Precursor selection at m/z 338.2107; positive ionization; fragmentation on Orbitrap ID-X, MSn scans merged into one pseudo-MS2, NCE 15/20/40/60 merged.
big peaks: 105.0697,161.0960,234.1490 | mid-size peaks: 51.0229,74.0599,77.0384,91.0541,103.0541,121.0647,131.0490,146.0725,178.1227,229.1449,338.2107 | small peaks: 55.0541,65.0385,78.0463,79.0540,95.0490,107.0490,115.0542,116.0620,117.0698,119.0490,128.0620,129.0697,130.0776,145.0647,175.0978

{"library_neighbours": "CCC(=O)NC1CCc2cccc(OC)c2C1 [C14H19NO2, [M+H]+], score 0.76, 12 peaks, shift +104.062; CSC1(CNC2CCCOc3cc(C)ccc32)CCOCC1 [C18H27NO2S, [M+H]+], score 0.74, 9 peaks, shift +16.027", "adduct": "[M+H]+", "formula": "C22H27NO2", "smiles": "CCC(=O)N(C1CCc2c(cccc2OC)C1)C(C)c1ccccc1"}
